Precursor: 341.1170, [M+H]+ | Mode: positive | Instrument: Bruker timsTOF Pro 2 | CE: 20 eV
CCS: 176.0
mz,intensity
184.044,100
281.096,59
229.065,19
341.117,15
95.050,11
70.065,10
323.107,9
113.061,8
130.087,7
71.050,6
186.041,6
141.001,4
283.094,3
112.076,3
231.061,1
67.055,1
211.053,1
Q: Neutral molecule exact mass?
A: 340.1093
Q: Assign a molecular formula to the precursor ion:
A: C15H21N2O5S+
Q: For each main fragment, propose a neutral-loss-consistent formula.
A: 281.096 C13H17N2O3S+, 229.065 C9H13N2O3S+, 184.044 C8H10NO2S+
Q: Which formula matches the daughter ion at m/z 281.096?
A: C13H17N2O3S+
Q: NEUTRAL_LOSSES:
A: C2H4O2 (acetic acid) to 281.096
Q: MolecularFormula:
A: C15H20N2O5S
Q: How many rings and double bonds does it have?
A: 7
Q: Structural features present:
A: carboxylic acid, amide, sulfonamide, benzene ring
Q: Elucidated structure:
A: CC(NS(=O)(=O)c1ccccc1)C(=O)NC(CC(=O)O)C1CC1
Q: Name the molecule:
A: 3-(2-benzenesulfonamidopropanamido)-3-cyclopropylpropanoic acid
